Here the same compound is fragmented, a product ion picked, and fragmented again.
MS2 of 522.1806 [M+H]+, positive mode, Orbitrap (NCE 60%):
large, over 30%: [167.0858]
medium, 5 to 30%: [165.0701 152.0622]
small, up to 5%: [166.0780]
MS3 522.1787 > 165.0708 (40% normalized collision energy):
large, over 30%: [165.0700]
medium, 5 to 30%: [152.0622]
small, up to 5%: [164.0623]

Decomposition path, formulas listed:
C28H29ClN3O5+ -(C15H20ClN3O5)-> C13H9+
Q: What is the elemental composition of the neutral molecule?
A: C28H28ClN3O5
Q: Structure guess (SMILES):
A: O=C(COCC(=O)N1CCN(C(c2ccccc2)c2ccccc2)CC1)Nc1ccc(Cl)cc1C(=O)O
